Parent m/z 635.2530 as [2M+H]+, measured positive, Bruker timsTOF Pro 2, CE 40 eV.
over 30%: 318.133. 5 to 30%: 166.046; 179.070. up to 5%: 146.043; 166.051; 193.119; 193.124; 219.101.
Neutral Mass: 317.1239
Formula: C15H18F3NO3
Groups: amide, methoxy, benzene ring, trifluoromethyl
Smiles: C=CCN(CC(F)(F)F)C(=O)c1cc(OC)c(C)c(OC)c1
